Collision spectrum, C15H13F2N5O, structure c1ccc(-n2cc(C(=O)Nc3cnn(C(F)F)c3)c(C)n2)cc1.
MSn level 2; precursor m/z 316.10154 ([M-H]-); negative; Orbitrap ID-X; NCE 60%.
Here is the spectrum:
• (41.99808 8) CNO-
• (64.00616 17) C3N2-
• (65.01398 81) C3HN2-
• (65.99801 10)
• (89.01404 5) C5HN2-
• (90.00933 8) C4N3-
• (92.02490 100) C4H2N3-
• (108.01984 2) C4H2N3O-
• (112.03117 16) C4H3FN3-
• (116.05009 24)
• (141.04527 5) C9H5N2-
• (157.07650 9) C10H9N2-
• (165.04511 7) C11H5N2-
• (173.04635 7) C8H5N4O-
• (227.07342 2)
• (249.07727 5) C14H9N4O-
